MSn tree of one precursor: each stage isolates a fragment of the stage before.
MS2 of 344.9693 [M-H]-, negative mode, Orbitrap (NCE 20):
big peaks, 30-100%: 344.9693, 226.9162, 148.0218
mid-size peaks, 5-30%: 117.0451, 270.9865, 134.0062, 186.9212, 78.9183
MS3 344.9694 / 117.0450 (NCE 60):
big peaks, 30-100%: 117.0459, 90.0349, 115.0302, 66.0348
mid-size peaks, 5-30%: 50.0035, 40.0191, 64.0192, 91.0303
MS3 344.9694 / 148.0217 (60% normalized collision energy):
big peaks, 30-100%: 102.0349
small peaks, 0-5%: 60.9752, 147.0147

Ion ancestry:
C15H10BrN2OS-, minus C8H5BrOS gives C7H5N2-
C15H10BrN2OS-, minus C7H4BrNO gives C8H6NS-
FORMULA	C15H11BrN2OS
SMILES	N#Cc1ccc(NC(=O)CSc2ccc(Br)cc2)cc1
